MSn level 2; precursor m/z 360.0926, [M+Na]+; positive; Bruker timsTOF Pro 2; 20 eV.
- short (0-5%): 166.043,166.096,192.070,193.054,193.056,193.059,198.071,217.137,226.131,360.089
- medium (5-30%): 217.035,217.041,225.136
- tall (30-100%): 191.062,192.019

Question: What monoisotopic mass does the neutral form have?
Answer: 337.1031
Question: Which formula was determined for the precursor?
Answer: C14H19N5NaOS2+
Question: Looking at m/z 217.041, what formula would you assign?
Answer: C9H10N2NaOS+
Question: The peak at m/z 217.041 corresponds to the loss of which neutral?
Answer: C5H9N3S
Question: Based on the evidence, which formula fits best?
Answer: C14H19N5OS2
Question: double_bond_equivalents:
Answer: 8
Question: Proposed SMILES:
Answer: C(CC)c1nnc(NC(=O)NC(c2ncc(C)s2)C2CC2)s1
